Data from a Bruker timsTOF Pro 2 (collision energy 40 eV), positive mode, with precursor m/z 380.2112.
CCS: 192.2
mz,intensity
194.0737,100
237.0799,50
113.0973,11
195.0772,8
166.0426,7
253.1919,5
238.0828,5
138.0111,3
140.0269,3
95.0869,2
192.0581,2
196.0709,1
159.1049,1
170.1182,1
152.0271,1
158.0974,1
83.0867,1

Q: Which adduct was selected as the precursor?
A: [M+H]+
Q: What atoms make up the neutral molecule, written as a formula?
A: C20H30ClN3O2
Q: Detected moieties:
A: aniline nitrogen, urea, benzene ring, piperidine, aryl chloride
Q: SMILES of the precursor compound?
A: N(C)(CCC1CCOCC1)C(=O)NC1CCCN(c2ccccc2Cl)C1
